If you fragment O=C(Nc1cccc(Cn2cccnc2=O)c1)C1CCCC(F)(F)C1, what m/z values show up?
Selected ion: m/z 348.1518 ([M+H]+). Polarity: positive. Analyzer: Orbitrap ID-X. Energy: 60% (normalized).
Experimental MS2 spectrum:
Intense [> 30 %]: [106.0648 [C7H8N+]; 99.0601 [C6H8F+]]
Moderate [5–30 %]: [79.0539 [C6H7+]; 97.0444 [C6H6F+]; 91.0539 [C7H7+]; 108.0804 [C7H10N+]; 184.1118 [C13H14N+]; 212.1068 [C14H14NO+]; 125.0394 [C7H6FO+]; 204.1181 [C13H15FN+]; 232.1133 [C14H15FNO+]; 183.1039 [C13H13N+]; 252.1194 [C14H16F2NO+]; 132.0440 [C8H6NO+]; 167.0853; 156.0805 [C11H10N+]; 169.0882 [C12H11N+]; 134.0598 [C8H8NO+]; 187.0916; 107.0488 [C7H7O+]]
